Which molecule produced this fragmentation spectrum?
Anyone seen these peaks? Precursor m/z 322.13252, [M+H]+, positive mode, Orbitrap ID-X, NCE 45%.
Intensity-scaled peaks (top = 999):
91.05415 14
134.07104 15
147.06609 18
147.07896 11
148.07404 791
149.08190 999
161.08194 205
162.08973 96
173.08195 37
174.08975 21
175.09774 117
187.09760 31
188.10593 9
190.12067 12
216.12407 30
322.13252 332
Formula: C14H19N5O2S
Smiles: Cn1ccc2c(N3CCN(S(=O)(=O)C4CC4)CC3)ncnc21
